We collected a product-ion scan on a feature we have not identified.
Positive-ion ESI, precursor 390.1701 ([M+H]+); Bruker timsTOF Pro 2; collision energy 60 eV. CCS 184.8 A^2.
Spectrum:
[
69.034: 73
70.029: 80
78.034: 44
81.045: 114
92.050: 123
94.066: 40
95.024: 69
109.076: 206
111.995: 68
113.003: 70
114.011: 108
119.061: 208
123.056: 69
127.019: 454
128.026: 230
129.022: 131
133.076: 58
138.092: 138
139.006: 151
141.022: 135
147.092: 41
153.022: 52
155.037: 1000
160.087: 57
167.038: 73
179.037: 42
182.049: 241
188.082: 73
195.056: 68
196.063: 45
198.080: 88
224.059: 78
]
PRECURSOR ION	C19H25ClN5O2+
FRAGMENTS	182.049 C8H9ClN3+, 155.037 C7H8ClN2+, 139.006 C6H4ClN2+, 119.061 C7H7N2+, 109.076 C6H9N2+
FORMULA	C19H24ClN5O2
RDBE	10
SMILES	N1(c2ccncc2Cl)CCN(C(=O)C2CCOC2c2cnn(CC)c2)CC1
